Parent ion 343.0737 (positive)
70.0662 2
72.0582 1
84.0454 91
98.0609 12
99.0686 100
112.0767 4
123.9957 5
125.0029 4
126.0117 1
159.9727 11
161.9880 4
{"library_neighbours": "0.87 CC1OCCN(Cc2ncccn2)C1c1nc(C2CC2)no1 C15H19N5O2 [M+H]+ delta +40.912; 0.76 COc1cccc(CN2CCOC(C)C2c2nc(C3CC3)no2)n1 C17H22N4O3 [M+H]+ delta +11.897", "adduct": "[M+H]+", "formula": "C14H16Cl2N4O2", "fragments": "159.9727 C6H4Cl2N+, 98.0609 C5H8NO+, 84.0454 C4H6NO+", "groups": "tertiary amine; pyridine; morpholine; aryl chloride", "smiles": "Cc1noc(C2C(C)OCCN2Cc2ncc(Cl)cc2Cl)n1", "instrument": "Bruker timsTOF Pro 2", "collision_energy": "60 eV", "ccs": "171.2"}
